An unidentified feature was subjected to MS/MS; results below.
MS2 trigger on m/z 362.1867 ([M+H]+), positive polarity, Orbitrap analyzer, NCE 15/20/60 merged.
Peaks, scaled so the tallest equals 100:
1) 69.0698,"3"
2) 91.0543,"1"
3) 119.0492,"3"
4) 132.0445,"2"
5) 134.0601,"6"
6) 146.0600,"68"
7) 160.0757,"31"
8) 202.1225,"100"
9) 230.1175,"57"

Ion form [M+H]+; neutral M computed as 362.1867 - 1.0073 = 361.1794.
29 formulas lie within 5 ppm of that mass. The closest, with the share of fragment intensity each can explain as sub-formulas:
C22H23N3O2 +1.1 ppm, 100%
C19H24FN3O3 -2.1 ppm, 100%
C12H21F2N9O2 +2.2 ppm, 100%
C20H28NO3P -3.5 ppm, 100%
Parsimony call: C22H23N3O2 (+1.1 ppm, RDBE 13) beats C19H24FN3O3, which covers the fragments equally but needs more heteroatom kinds.
Fragment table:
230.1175 C14H16NO2+, loss of C8H8N2
202.1225 C13H16NO+, loss of C9H8N2O
160.0757 C10H10NO+, loss of C12H14N2O
146.0600 C9H8NO+, loss of C13H16N2O
134.0601 C8H8NO+, loss of C14H16N2O
119.0492 C8H7O+, loss of C14H17N3O
69.0698 C5H9+, loss of C17H15N3O2
Fragment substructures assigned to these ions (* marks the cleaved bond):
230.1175 *C(=O)C(CC(C)C)N1Cc2ccccc2C1=O
202.1225 *C(CC(C)C)N1Cc2ccccc2C1=O
160.0757 *CC(*)N1Cc2ccccc2C1=O
146.0600 *C(*)N1Cc2ccccc2C1=O
Final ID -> CC(C)CC(C(=O)Nc1ccc2[nH]ccc2c1)N1Cc2ccccc2C1=O | C22H23N3O2
Compound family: Organic acids and derivatives > Carboxylic acids and derivatives
